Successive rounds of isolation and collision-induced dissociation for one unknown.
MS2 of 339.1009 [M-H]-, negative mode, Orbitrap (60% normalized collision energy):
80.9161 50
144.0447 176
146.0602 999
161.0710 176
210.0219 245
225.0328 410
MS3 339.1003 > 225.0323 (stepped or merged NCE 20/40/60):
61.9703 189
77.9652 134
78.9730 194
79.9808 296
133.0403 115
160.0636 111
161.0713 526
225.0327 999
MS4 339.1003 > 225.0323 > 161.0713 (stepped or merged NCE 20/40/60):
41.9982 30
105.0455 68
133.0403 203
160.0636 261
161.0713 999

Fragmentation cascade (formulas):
C15H19N2O5S- -(C6H10O2)-> C9H9N2O3S-
Formula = C15H20N2O5S
Smiles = CCCCC(NS(=O)(=O)c1ccc2c(c1)CCC(=O)N2)C(=O)O
